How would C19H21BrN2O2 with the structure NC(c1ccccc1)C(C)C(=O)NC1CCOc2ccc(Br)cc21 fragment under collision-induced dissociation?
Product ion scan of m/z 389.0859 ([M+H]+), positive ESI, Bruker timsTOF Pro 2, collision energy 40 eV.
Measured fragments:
79.055 [2]  91.055 [3]  104.063 [2]  106.066 [19]  131.049 [17]  132.057 [67]  210.976 [100]  225.987 [2]
